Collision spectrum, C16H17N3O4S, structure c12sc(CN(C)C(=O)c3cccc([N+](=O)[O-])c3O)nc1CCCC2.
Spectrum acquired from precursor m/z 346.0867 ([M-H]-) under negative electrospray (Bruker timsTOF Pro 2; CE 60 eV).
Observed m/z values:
strong (>30%): 121.016 [C6H3NO2-] 138.038 [C7H8NS-] 176.017 [C9H6NOS-]
medium (5-30%): 89.027 [C6H3N-] 90.034 92.030 108.021 110.006 [C5H4NS-] 117.022 [C7H3NO-] 118.028 137.013 146.024 146.028 147.033 [C8H5NO2-] 162.006 [C7H2N2O3-] 169.047 171.019 [C9H3N2O2-] 177.028 177.998 283.054 [C15H11N2O2S-]
Ion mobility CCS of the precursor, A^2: 186.9
